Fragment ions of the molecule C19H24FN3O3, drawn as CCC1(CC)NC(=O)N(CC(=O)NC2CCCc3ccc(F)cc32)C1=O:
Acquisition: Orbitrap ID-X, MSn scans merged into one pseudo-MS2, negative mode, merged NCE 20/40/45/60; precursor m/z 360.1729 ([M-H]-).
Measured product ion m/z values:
Peak: 360.172 / 1.00; Peak: 316.110 / 0.31; Peak: 247.089 / 0.22; Peak: 41.998 / 0.21; Peak: 73.041 / 0.19; Peak: 155.082 / 0.18; Peak: 125.035 / 0.14; Peak: 221.109 / 0.12; Peak: 331.133 / 0.11; Peak: 108.009 / 0.05; Peak: 169.098 / 0.04; Peak: 151.015 / 0.04
